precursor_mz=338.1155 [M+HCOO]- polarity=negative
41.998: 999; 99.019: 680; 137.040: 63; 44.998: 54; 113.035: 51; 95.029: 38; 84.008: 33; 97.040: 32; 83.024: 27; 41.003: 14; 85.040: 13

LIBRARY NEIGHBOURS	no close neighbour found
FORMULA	C14H16FN3O3
FRAGMENTS	41.998 CNO-
SMILES	Cc1nocc1NC(=O)NCC(C)(O)c1ccc(F)cc1
INSTRUMENT	Orbitrap ID-X
COLLISION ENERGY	60% (normalized)
